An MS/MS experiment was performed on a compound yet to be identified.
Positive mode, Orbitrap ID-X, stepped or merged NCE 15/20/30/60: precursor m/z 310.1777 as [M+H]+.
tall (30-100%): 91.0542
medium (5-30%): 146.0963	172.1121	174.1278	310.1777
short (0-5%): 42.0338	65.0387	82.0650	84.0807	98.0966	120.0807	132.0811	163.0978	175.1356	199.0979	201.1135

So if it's [M+H]+, the molecule itself is 310.1777 - 1.0073 = 309.1704 Da.
10 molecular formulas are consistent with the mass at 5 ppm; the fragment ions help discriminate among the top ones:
C18H22F3N 0.0 ppm, 97%
C16H19N7 +0.7 ppm, 100%
C13H20FN7O -3.0 ppm, 99%
C16H19N7 explains the most fragment signal, so it is taken as the formula (+0.7 ppm, 11 rings plus double bonds).
With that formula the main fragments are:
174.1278 C12H16N+, loss of C4H4N6
172.1121 C12H14N+, loss of C4H6N6
146.0963 C10H12N+, loss of C6H8N6
120.0807 C8H10N+, loss of C8H10N6
91.0542 C7H7+, loss of C9H13N7; benzyl/tropylium
Bond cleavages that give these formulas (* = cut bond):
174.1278 *C1CCN(Cc2ccccc2)CC1
172.1121 *C1CCN(Cc2ccccc2)CC1
91.0542 *Cc1ccccc1
The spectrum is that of N-(1-benzylpiperidin-4-yl)tetrazolo[1,5-b]pyridazin-6-amine, C16H19N7, SMILES c1ccc(CN2CCC(Nc3ccc4nnnn4n3)CC2)cc1.
